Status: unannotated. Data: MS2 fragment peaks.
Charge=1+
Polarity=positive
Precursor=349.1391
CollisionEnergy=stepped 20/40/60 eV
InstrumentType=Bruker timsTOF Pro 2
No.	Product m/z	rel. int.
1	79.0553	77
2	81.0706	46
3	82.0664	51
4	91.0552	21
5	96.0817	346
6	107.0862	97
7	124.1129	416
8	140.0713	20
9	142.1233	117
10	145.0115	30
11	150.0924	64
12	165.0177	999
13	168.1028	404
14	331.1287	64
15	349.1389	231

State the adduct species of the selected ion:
[M+H]+
Suggest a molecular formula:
C18H21FN2O2S
Resolved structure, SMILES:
CC1C(O)CC2CCC1N2C(=O)NCc1cc2cc(F)ccc2s1
